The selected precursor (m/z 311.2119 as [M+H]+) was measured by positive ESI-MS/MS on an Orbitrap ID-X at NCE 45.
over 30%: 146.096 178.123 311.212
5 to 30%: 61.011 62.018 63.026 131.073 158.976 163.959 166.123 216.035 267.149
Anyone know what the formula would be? C20H26N2O. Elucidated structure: CCN(CC)c1ccc(C=Nc2c(C)cc(C)cc2C)c(O)c1. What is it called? 5-(diethylamino)-2-[(mesitylimino)methyl]phenol.
